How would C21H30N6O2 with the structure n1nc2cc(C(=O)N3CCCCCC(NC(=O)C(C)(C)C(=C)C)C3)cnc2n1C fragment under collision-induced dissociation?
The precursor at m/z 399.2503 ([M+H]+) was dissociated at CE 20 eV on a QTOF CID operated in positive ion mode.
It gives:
* 161.0470: 20 = C7H5N4O+
* 272.1518: 8 = C14H18N5O+
* 315.1571: 100 = C15H19N6O2+
* 399.2513: 7 = C21H31N6O2+
